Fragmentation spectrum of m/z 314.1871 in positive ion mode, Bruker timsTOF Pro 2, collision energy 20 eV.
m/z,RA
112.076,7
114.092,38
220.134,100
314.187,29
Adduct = [M+H]+
Formula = C18H23N3O2
Smiles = c1ccc(NCc2ccccc2OCCN2CCOCC2)nc1
